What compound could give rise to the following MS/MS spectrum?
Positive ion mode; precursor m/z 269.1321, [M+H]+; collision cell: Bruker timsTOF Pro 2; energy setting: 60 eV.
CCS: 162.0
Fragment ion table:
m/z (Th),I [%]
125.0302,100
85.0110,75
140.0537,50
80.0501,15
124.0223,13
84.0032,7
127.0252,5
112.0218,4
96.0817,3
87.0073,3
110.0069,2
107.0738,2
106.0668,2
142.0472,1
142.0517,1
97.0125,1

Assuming [M+H]+, what neutral mass results? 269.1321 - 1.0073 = 268.1248 Da.
The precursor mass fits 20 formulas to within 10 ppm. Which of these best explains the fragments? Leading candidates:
C13H20N2O2S +1.0 ppm, 94%
C10H21FN2O3S -3.2 ppm, 31%
C8H15F3N6O -4.2 ppm, 9%
C8H21ClN6S +4.2 ppm, 30%
C11H25O3PS -5.1 ppm, 29%
Top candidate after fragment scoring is C13H20N2O2S at +1.0 ppm with RDBE 5.
What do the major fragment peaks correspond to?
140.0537 C7H10NS+, loss of C6H11NO2
125.0302 C6H7NS+, loss of C7H14NO2
124.0223 C6H6NS+, loss of C7H15NO2
112.0218 C5H6NS+, loss of C8H15NO2
80.0501 C5H6N+, loss of C8H15NO2S
For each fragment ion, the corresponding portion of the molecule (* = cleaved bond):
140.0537 *C(C)c1csc(CC)n1
112.0218 *c1csc(CC)n1
Thus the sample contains N-[1-(2-ethyl-1,3-thiazol-4-yl)ethyl]-1-hydroxycyclopentane-1-carboxamide (C13H20N2O2S), drawn as s1cc(C(C)NC(=O)C2(O)CCCC2)nc1CC.
